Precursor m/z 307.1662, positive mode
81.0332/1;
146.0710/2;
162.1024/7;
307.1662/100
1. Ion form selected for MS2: [M+H]+
2. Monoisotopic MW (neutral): 306.1593
3. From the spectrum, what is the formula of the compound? C17H18N6
4. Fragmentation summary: 162.1024 C9H12N3+
5. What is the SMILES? N#Cc1ccc(N2CCN(c3ccc(C4CC4)nn3)CC2)nc1
6. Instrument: Orbitrap ID-X
7. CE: 20% (normalized)
